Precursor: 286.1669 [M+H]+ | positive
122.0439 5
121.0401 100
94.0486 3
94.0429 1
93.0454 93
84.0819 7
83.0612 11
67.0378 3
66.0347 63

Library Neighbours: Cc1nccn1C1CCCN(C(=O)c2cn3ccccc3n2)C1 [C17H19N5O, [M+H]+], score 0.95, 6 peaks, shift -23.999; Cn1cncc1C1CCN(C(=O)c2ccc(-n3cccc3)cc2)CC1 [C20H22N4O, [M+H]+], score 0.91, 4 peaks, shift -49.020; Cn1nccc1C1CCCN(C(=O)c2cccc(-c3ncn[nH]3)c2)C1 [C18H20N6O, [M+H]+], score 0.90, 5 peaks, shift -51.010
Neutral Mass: 285.1590
Candidate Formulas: C7H21ClFN9 (+1.3 ppm), C15H19N5O (+2.3 ppm), C11H24FNO6 (+3.0 ppm), C14H24ClN3O (-4.1 ppm), C10H19F4N5 (+6.9 ppm); 14 CHNOPSFCl formulas within 10 ppm
Formula: C15H19N5O
Diagnostic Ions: 84.0819 = tetrahydropyridinium (piperidine type)
Rdbe: 9
Smiles: c1cnc(C)n1C1CCCN(C(=O)c2cncnc2C)C1
Name: 4-methyl-5-[3-(2-methyl-1H-imidazol-1-yl)piperidine-1-carbonyl]pyrimidine
Instrument: Bruker timsTOF Pro 2
Collision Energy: 60 eV
Ccs: 170.3
